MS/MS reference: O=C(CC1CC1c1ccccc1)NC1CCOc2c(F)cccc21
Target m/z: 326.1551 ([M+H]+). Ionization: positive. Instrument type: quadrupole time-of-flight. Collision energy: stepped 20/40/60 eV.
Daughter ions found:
| m/z | rel. int. |
|---|---|
| 151.0561 | 100 |
| 176.1078 | 76 |
| 103.0549 | 48 |
| 123.0610 | 38 |
| 91.0549 | 26 |
| 117.0705 | 25 |
| 134.0973 | 13 |
| 77.0392 | 9 |
| 159.0811 | 8 |
| 131.0862 | 7 |
| 133.1020 | 5 |
| 115.0545 | 5 |
